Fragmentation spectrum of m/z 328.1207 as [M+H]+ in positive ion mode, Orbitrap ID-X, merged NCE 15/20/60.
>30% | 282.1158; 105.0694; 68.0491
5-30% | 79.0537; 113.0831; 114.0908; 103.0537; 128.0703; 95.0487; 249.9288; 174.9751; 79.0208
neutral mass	327.1140
precursor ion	C15H22NO5S+
fragments	282.1158 C14H20NO3S+; 113.0831 C6H11NO+; 105.0694 C8H9+; 79.0537 C6H7+; 68.0491 C4H6N+
neutral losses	CH2O2 (formic acid (or H2O + CO)) to 282.1158
formula	C15H21NO5S
rdbe	6
groups	carboxylic acid; sulfonamide; benzene ring
smiles	CCc1ccccc1S(=O)(=O)NC(CC1CCOC1)C(=O)O
